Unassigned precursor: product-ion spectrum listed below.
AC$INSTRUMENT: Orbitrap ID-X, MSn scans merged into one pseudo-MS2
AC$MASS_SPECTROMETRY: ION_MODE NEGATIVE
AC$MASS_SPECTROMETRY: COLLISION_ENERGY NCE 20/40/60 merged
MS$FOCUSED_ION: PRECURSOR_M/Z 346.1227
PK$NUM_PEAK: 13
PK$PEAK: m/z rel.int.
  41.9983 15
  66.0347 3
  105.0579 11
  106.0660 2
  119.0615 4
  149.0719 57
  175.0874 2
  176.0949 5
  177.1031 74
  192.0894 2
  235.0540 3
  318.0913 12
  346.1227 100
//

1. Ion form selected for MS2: [M-H]-
2. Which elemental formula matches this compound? C17H21N3O3S
3. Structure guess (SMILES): CCN1CCCn2cc(S(=O)(=O)Nc3cccc(C)c3)cc2C1=O
4. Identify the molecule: 2-ETHYL-N-(3-METHYLPHENYL)-1-OXO-1H,2H,3H,4H,5H-PYRROLO[1,2-A][1,4]DIAZEPINE-8-SULFONAMIDE
